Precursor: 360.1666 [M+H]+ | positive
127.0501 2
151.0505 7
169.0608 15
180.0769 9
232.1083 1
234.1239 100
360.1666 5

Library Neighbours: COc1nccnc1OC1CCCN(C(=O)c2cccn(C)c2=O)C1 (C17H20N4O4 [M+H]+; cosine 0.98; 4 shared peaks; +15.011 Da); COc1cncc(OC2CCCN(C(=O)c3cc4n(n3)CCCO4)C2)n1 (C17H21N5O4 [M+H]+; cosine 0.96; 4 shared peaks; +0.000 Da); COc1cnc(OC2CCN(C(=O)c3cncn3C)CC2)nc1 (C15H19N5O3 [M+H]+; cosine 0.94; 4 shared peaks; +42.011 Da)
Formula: C17H21N5O4
Fragments: 234.1239 C12H16N3O2+; 180.0769 C8H10N3O2+; 151.0505 C7H7N2O2+
Smiles: COc1cnc(OC2CCN(C(=O)c3cc4n(n3)CCCO4)CC2)nc1
Name: 5-methoxy-2-[(1-{5H,6H,7H-pyrazolo[3,2-b][1,3]oxazine-2-carbonyl}piperidin-4-yl)oxy]pyrimidine
Instrument: Orbitrap ID-X
Collision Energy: NCE 20%
